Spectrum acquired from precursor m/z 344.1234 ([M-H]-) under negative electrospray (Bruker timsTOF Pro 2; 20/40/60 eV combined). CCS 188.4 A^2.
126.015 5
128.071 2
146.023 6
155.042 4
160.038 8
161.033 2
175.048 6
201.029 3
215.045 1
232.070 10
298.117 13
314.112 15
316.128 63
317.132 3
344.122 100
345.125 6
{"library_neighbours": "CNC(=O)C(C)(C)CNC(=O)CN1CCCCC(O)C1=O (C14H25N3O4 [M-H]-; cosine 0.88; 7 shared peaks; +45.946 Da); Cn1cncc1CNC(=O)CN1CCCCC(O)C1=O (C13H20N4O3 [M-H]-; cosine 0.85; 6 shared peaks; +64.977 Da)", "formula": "C15H18F3N3O3", "fragments": "316.128 C14H17F3N3O2-, 314.112 C14H15F3N3O2-, 298.117 C14H15F3N3O-, 232.070 C9H9F3N3O-, 175.048 C7H6F3N2-, 160.038 C7H5F3N-, 146.023 C6H3F3N-, 126.015 C6H2F2N-", "rdbe": "7", "name": "2-(3-hydroxy-2-oxoazepan-1-yl)-N-{[6-(trifluoromethyl)pyridin-2-yl]methyl}acetamide", "smiles": "O=C(CN1CCCCC(O)C1=O)NCc1cccc(C(F)(F)F)n1"}
